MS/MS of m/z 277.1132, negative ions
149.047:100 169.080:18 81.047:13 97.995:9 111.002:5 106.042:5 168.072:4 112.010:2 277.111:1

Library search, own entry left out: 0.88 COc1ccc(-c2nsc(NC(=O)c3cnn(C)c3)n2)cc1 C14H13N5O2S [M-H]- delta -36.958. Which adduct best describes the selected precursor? [M-H]-. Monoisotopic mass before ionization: 278.1201. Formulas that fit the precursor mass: C13H24ClO2P (+0.8 ppm), C13H18N4OS (+1.2 ppm), C8H13F3N8 (-3.8 ppm), C10H16F2N4O3 (+5.1 ppm); 20 CHNOPSFCl formulas within 10 ppm. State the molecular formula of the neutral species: C13H18N4OS. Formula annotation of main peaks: 169.080 C8H13N2S-; 168.072 C8H12N2S-; 111.002 C4H3N2S-; 106.042 C5H4N3-; 97.995 C3H2N2S-; 81.047 C4H5N2-. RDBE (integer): 7. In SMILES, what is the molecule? Cn1cc(C(=O)Nc2nc(CC(C)(C)C)cs2)cn1. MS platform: Bruker timsTOF Pro 2. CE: 40 eV. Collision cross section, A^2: 173.8.
